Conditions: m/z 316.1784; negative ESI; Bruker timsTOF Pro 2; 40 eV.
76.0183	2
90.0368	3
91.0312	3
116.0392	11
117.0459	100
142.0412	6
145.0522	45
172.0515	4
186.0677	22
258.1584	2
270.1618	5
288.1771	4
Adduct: [M-H]-. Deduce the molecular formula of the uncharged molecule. C16H23N5O2. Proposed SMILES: CC(C)(C)CCC(CO)NC(=O)c1cncc(-n2ccnn2)c1.
